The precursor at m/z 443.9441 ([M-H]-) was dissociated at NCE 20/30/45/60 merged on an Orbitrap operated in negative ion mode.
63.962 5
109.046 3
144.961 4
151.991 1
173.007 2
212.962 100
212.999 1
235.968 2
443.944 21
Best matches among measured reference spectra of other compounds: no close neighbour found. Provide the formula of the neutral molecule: C16H10Cl2FN3O3S2. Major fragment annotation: 144.961 C6H3Cl2-; 109.046 C7H6F-; 63.962 O2S-. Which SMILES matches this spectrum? O=C(Nc1nnc(S(=O)(=O)Cc2ccccc2F)s1)c1ccc(Cl)cc1Cl.
